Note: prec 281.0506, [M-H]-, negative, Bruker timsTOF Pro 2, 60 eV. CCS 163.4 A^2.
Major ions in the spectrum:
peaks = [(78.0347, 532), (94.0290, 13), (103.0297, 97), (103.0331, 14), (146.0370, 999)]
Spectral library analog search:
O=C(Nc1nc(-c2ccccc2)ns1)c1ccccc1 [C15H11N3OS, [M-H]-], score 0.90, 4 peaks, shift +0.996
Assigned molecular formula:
C14H10N4OS
What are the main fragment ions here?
103.0297 C6H3N2-; 78.0347 C5H4N-
Compound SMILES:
O=C(Nc1nc(-c2ccccc2)ns1)c1ccncc1
